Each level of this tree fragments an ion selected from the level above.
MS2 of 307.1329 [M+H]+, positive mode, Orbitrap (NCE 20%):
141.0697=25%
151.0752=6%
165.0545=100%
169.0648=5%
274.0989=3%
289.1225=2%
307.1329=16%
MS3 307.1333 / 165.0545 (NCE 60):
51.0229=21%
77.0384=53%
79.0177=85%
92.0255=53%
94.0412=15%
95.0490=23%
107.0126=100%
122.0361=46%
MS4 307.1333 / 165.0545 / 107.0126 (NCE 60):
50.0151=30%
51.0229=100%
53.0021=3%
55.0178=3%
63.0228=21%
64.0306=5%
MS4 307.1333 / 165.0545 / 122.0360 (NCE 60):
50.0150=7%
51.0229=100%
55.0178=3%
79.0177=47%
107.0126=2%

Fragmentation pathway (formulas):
C20H19O3+, minus C11H10 gives C9H9O3+, minus C3H6O gives C6H3O2+
C20H19O3+, minus C11H10 gives C9H9O3+, minus C2H3O gives C7H6O2+
Question: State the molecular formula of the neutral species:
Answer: C20H18O3
Question: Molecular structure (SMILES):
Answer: COc1ccc(C(=O)Cc2ccc3ccccc3c2)c(OC)c1
